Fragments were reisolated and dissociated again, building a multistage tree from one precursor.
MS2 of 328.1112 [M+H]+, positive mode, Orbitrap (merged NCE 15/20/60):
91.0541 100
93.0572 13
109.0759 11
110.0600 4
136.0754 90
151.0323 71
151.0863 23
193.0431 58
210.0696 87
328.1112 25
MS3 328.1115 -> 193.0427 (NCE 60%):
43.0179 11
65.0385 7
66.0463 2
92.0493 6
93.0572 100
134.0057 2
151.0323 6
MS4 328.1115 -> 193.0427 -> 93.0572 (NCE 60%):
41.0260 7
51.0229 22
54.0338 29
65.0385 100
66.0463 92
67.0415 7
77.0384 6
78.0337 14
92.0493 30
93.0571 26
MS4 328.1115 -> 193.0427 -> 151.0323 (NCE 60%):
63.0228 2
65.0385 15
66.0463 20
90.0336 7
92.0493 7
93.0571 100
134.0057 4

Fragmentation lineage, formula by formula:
C17H18N3O2S+ -(C8H9NO)-> C9H9N2OS+ -(C3H2NOS)-> C6H7N+
C17H18N3O2S+ -(C8H9NO)-> C9H9N2OS+ -(C2H2O)-> C7H7N2S+
Empirical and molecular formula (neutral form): C17H17N3O2S. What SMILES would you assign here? CC(=O)Nc1cccc(NC(=S)NC(=O)Cc2ccccc2)c1.
